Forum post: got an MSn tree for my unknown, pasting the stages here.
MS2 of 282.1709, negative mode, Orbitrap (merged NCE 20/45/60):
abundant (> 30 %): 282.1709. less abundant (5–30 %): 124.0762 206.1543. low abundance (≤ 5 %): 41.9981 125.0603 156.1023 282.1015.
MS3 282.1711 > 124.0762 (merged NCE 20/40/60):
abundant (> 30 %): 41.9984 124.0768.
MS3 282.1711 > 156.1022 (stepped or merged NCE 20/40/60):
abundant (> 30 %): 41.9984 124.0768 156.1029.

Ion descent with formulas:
C15H24NO4- -(C8H14O3)-> C7H10NO-
C15H24NO4- -(C7H10O2)-> C8H14NO2-
1. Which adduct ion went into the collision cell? [M-H]-
2. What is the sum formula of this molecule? C15H25NO4
3. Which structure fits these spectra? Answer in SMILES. COC1(C(=O)NC2CCC(C(=O)O)CC2)CCCCC1
